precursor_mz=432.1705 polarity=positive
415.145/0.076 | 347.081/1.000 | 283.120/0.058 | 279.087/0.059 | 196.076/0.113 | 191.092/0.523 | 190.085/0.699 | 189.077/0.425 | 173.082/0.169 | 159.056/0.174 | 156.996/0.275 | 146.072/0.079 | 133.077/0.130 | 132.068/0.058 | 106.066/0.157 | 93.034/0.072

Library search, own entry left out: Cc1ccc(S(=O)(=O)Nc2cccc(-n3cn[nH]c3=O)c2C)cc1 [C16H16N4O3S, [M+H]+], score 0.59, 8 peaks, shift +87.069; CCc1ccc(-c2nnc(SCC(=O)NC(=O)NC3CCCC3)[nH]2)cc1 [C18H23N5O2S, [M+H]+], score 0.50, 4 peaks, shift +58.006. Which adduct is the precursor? [M+NH4]+. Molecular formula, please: C20H22N4O4S. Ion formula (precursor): C20H26N5O4S+. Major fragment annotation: 347.081 C15H15N4O4S+, 191.092 C9H11N4O+, 189.077 C9H9N4O+, 173.082 C9H9N4+, 159.056 C9H7N2O+, 156.996 C6H5O3S+, 146.072 C8H8N3+, 106.066 C7H8N+. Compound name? 4-(cyclopentyloxy)-N-[2-methyl-3-(5-oxo-4,5-dihydro-1H-1,2,4-triazol-4-yl)phenyl]benzene-1-sulfonamide. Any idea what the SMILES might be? Cc1c(NS(=O)(=O)c2ccc(OC3CCCC3)cc2)cccc1-n1cn[nH]c1=O. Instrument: Bruker timsTOF Pro 2. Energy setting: 40 eV. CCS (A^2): 209.8.
